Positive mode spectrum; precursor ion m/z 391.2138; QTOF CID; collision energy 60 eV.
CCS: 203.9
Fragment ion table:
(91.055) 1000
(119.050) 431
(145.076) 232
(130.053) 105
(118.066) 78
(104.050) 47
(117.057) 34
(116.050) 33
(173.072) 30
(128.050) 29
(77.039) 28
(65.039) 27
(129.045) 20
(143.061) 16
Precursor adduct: [M+H]+
Write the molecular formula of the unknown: C23H26N4O2
Give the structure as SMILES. Cc1cccc(C(=O)NC2CCN(C(=O)c3cc(C#N)cc(N(C)C)c3)CC2)c1
